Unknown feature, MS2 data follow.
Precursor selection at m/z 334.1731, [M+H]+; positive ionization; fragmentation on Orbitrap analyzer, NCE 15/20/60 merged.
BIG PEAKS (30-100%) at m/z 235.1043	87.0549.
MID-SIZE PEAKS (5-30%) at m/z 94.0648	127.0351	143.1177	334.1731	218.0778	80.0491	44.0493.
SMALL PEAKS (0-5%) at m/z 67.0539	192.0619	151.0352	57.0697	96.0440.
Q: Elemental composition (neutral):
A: C18H21F2N3O
Q: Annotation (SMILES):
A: CC(C)(C)NC(=O)N1CCn2cccc2C1c1ccc(F)c(F)c1
